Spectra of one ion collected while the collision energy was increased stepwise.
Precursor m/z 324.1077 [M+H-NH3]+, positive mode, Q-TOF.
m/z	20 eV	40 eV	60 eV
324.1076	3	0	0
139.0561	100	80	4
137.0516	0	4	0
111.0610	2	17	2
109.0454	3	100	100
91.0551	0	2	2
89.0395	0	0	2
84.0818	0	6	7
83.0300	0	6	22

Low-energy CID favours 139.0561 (C8H8FO+), whereas high-energy CID favours 109.0454 (C7H6F+).
1. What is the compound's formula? C16H21FN2O3S
2. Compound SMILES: COc1ccc(F)cc1CSCC(=O)N1CCCCC1C(N)=O
3. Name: 1-(2-{[(5-fluoro-2-methoxyphenyl)methyl]sulfanyl}acetyl)piperidine-2-carboxamide
